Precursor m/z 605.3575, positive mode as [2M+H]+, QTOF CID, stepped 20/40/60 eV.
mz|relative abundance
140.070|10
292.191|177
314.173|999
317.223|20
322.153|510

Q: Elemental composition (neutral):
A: C16H22N4O2
Q: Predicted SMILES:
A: CCC(Cc1ccc(C)cc1)NC(=O)NCc1noc(C)n1
